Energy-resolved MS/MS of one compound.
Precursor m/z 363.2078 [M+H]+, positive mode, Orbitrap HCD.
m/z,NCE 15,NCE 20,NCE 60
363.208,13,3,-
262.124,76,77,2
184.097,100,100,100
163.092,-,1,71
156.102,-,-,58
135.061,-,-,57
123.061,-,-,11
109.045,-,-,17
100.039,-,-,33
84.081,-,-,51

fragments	262.124 C15H17FNO2+, 184.097 C9H14NO3+, 163.092 C11H12F+, 156.102 C8H14NO2+, 135.061 C9H8F+, 123.061 C8H8F+, 109.045 C7H6F+, 100.039 C4H6NO2+
formula	C20H27FN2O3
smiles	CC1Cc2cc(F)ccc2C(C)N1C(=O)CCC(=O)N1CCC(O)CC1
